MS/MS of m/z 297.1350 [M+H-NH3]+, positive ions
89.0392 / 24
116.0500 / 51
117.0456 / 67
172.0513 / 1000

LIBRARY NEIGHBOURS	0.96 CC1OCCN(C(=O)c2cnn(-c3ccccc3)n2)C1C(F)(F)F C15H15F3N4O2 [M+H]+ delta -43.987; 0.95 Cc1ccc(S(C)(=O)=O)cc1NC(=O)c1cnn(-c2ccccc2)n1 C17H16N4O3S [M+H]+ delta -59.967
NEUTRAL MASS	313.1539
FORMULA	C16H19N5O2
RDBE	10
SMILES	NC(=O)CN(C(=O)c1cnn(-c2ccccc2)n1)C1CCCC1
INSTRUMENT	Bruker timsTOF Pro 2
COLLISION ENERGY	40 eV
CCS	168.5
